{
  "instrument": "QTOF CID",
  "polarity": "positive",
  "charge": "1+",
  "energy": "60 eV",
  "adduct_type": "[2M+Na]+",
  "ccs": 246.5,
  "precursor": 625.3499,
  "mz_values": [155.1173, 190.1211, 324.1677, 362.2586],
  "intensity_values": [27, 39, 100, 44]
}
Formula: C17H23N3O2
Name: 5-ethyl-3-methyl-N-propyl-N-[2-(pyridin-2-yl)ethyl]-1,2-oxazole-4-carboxamide
Smiles: CCCN(CCc1ccccn1)C(=O)c1c(C)noc1CC
